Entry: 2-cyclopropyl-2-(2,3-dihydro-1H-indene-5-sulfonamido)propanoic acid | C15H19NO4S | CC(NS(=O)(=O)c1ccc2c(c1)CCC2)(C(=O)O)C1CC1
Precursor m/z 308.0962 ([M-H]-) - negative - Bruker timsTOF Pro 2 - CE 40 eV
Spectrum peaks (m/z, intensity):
63.963	4
79.982	2
117.071	13
130.066	3
132.082	22
133.066	3
181.033	54
196.044	100
CCS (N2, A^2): 173.6
